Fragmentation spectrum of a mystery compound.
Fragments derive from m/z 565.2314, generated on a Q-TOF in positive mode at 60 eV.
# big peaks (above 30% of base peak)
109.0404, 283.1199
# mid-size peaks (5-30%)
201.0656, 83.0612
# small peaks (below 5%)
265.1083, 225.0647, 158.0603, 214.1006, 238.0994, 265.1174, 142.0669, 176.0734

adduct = [2M+H]+
formula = C15H14N4O2
smiles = Cc1ccc(-c2ncco2)cc1NC(=O)c1cnn(C)c1
name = 1-methyl-N-[2-methyl-5-(1,3-oxazol-2-yl)phenyl]-1H-pyrazole-4-carboxamide
